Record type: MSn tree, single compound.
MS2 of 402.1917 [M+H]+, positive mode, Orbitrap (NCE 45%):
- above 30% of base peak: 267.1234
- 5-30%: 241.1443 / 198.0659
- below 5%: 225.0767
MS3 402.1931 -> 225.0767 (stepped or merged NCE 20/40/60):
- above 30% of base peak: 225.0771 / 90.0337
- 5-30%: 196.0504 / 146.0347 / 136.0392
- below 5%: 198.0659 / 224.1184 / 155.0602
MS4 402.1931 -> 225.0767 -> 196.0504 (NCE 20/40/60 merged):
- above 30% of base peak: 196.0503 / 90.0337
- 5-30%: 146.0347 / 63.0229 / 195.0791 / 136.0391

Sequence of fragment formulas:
C23H24N5O2+ -(C11H15NO)-> C12H9N4O+ -(CH3N)-> C11H6N3O+
1. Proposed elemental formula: C23H23N5O2
2. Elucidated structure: CC(=O)c1cccc(NC(=O)Nc2cccc(-c3ccc(N4CCCC4)nn3)c2)c1
3. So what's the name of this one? 3-(3-ACETYLPHENYL)-1-{3-[6-(PYRROLIDIN-1-YL)PYRIDAZIN-3-YL]PHENYL}UREA
